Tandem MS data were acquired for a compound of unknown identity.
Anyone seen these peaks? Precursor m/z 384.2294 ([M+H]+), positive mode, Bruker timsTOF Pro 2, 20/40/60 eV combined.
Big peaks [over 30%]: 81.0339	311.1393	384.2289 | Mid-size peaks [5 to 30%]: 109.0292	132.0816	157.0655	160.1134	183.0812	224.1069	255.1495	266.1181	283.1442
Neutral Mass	383.2209
Precursor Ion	C22H30N3O3+
Fragments	311.1393 C18H19N2O3+; 283.1442 C17H19N2O2+; 81.0339 C5H5O+
Neutral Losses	C4H11N (diethylamine) to 311.1393
Formula	C22H29N3O3
Rdbe	10
Groups	amide, lactam, tertiary amine, benzene ring, furan
Smiles	CCN(CC)Cc1ccc(C(=O)N2CCCNC(=O)C2Cc2ccccc2)o1
Name	3-benzyl-4-{5-[(diethylamino)methyl]furan-2-carbonyl}-1,4-diazepan-2-one
